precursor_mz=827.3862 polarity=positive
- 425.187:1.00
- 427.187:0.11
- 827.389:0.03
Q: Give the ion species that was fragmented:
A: [2M+Na]+
Q: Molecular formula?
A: C22H30N2O3S
Q: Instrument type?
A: Bruker timsTOF Pro 2
Q: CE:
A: stepped 20/40/60 eV
Q: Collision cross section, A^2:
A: 280.1
